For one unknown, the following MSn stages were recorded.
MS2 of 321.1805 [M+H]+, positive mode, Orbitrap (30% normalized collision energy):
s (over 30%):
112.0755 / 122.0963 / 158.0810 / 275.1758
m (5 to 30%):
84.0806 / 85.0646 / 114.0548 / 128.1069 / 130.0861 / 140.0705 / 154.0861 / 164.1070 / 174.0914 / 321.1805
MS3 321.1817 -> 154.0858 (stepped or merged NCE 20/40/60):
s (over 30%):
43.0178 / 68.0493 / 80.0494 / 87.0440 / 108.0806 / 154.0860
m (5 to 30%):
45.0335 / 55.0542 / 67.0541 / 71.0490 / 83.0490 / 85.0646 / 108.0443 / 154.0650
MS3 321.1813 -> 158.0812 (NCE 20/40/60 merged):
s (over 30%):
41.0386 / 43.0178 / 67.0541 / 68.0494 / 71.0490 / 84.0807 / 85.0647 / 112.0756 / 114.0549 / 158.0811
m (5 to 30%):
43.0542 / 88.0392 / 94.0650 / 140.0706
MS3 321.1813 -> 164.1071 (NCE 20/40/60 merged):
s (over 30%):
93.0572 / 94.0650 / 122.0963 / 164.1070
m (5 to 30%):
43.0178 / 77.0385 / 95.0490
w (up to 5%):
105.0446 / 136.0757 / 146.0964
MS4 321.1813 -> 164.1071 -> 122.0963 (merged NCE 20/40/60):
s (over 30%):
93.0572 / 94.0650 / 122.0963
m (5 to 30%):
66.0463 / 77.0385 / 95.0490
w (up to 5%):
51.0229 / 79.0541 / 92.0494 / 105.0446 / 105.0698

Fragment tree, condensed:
C17H25N2O4+ -(C9H13NO2)-> C8H12NO2+
C17H25N2O4+ -(C10H13NO)-> C7H12NO3+
C17H25N2O4+ -(C7H11NO3)-> C10H14NO+ -(C2H2O)-> C8H12N+
1. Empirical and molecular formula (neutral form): C17H24N2O4
2. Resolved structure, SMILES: CCc1ccccc1NC(=O)CC(NCC1CCCO1)C(=O)O
